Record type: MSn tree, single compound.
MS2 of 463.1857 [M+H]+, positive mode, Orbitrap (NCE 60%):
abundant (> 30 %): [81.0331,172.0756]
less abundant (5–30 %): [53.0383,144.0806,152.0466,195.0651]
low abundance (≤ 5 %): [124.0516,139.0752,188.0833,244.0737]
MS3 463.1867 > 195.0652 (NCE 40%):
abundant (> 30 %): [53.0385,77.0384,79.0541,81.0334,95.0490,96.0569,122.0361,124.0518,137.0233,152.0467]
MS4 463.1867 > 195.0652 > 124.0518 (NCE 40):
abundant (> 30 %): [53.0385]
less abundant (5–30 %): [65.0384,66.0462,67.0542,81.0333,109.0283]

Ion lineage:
C26H27N2O6+ -(C16H16N2O2)-> C10H11O4+ -(C3H3O2)-> C7H8O2+
1. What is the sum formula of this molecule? C26H26N2O6
2. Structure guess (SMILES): COc1cc(C(=O)N(Cc2ccco2)Cc2cc3ccc(C)cc3[nH]c2=O)cc(OC)c1OC
